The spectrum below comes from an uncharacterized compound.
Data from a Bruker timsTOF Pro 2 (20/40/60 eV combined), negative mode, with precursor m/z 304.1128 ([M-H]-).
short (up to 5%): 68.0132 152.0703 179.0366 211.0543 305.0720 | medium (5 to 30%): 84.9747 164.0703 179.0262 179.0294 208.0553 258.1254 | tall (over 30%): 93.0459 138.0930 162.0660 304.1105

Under [M-H]-, neutral M equals 304.1128 + 1.0073 = 305.1201 Da.
Mass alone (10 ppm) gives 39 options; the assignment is C15H19N3O2S, error +0.9 ppm, RDBE 8.
How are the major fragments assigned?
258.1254 C14H16N3O2-, loss of CH2S
208.0553 C9H10N3OS-, loss of C6H8O
164.0703 C9H10NO2-, loss of C6H8N2S
162.0660 C8H8N3O-, loss of C7H10OS
138.0930 C8H12NO-, loss of C7H6N2OS
93.0459 C5H5N2-, loss of C10H13NO2S
84.9747 C3HOS-, loss of C12H17N3O
68.0132 C3H2NO-, loss of C12H16N2OS
Annotated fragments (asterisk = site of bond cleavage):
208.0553 *N1CSCC1C(=O)Nc1ccccn1
93.0459 *Nc1ccccn1
These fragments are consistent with 3-cyclopentanecarbonyl-N-(pyridin-2-yl)-1,3-thiazolidine-4-carboxamide, C15H19N3O2S (O=C(Nc1ccccn1)C1CSCN1C(=O)C1CCCC1).
